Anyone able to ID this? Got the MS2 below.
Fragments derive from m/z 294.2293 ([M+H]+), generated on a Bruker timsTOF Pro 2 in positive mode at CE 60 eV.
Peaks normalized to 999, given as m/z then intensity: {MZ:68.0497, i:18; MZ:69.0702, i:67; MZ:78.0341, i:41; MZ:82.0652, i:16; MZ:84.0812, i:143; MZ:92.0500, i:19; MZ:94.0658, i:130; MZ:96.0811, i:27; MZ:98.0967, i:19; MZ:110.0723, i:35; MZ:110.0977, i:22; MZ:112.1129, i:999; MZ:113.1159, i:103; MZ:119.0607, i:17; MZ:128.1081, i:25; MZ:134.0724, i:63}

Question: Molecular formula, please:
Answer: C15H27N5O
Question: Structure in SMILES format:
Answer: COC1CC(c2nc(C)n[nH]2)N(CCN2CCCCC2)C1
